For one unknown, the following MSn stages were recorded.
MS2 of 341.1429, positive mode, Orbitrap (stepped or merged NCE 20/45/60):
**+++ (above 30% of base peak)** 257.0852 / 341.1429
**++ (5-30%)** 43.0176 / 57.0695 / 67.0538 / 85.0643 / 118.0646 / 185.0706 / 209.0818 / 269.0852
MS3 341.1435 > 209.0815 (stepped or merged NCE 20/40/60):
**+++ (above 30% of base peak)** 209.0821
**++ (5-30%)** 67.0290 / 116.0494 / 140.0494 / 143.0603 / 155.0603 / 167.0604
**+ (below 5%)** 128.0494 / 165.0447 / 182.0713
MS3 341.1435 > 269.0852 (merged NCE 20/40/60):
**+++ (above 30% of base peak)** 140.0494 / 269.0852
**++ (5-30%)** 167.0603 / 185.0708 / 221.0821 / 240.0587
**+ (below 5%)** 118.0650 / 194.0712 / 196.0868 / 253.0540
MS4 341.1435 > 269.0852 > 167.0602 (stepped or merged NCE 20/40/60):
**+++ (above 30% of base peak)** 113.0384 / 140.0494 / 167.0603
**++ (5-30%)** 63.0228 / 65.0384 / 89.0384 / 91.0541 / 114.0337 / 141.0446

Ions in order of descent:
C18H21N4OS+ -(C6H12OS)-> C12H9N4+
C18H21N4OS+ -(C4H8O)-> C14H13N4S+
adduct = [M+H]+
formula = C18H20N4OS
smiles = CSc1nc(NCC2CCCO2)c(C#N)c(-c2ccc(C)cc2)n1
